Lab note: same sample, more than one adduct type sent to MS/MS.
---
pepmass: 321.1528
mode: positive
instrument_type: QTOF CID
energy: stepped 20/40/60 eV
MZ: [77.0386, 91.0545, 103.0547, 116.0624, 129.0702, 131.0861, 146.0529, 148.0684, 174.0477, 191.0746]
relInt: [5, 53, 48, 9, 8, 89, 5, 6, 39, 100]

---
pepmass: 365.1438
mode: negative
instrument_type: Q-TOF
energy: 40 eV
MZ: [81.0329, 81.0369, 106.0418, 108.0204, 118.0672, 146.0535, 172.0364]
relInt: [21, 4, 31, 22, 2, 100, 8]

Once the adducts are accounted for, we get 320.1455 from 321.1528 as [M+H]+, 320.1456 from 365.1438 as [M+HCOO]-.
Formula: C16H18F2N4O
Identify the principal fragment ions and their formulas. from the [M+H]+ precursor, 191.0746 C6H9F2N4O+; 174.0477 C6H6F2N3O+; 131.0861 C10H11+; 103.0547 C8H7+; 91.0545 C7H7+
Structure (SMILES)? O=C(Nc1cnn(CC(F)F)c1)NC1(c2ccccc2)CCC1
